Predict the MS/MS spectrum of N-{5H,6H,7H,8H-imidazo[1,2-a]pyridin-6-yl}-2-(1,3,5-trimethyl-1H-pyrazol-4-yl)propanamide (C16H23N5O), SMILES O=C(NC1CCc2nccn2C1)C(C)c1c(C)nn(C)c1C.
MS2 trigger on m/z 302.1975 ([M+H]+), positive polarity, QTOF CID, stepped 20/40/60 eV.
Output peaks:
80.050 : 36 = C5H6N+; 81.058 : 34 = C5H7N+; 95.061 : 49 = C5H7N2+; 106.053 : 37 = C6H6N2+; 119.061 : 39 = C7H7N2+;
121.077 : 204 = C7H9N2+; 137.108 : 999 = C8H13N2+; 139.087 : 53; 302.198 : 923 = C16H24N5O+
CCS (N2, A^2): 174.9
